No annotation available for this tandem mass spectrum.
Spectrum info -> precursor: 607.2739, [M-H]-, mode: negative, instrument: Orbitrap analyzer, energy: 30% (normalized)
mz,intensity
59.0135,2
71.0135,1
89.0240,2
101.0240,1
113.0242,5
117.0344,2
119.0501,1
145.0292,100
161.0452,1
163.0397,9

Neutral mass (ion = [M-H]-): 607.2739 + 1.0073 = 608.2812 Da.
Mass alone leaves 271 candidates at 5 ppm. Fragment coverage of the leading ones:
C33H38F2N4O5 +0.2 ppm, 100%
C28H44N6O5S2 -0.5 ppm, 100%
C29H43F3O10 +0.6 ppm, 100%
C35H44O7S +0.7 ppm, 100%
C31H44O12 -3.5 ppm, 100%
Equal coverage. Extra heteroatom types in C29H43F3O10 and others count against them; C31H44O12 stands (-3.5 ppm, RDBE 10).
Explained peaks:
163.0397 C9H7O3-, loss of C22H36O9; coumarate
145.0292 C9H5O2-, loss of C22H38O10
113.0242 C5H5O3-, loss of C26H38O9; hexuronic-acid or hexose ring fragment
State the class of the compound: Prenol lipids / Terpene glycosides
In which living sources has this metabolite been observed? Ligustrum robustum, Ligustrum pricei
Identified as ligurobustoside C (C31H44O12); SMILES: CC(C)=CCCC(C)=CCOC1OC(CO)C(OC(=O)C=Cc2ccc(O)cc2)C(OC2OC(C)C(O)C(O)C2O)C1O
